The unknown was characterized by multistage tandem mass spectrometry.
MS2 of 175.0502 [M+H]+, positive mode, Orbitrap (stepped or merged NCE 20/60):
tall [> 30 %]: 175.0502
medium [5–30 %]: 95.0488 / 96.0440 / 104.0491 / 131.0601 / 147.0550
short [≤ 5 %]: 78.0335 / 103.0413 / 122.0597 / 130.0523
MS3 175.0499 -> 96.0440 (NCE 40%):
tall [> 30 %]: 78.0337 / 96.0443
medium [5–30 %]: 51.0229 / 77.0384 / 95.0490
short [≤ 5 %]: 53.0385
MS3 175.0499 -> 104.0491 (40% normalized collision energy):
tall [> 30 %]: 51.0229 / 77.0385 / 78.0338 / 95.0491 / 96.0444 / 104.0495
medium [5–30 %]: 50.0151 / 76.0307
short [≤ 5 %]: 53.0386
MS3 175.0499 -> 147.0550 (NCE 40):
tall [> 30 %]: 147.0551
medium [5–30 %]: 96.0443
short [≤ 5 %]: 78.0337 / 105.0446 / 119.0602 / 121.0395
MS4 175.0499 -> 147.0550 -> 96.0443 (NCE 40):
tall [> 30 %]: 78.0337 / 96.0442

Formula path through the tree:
C9H7N2O2+ -(CO)-> C8H7N2O+ -(C3HN)-> C5H6NO+
FORMULA	C9H6N2O2
SMILES	c1cc(C(=O)O)c2cccnc2n1
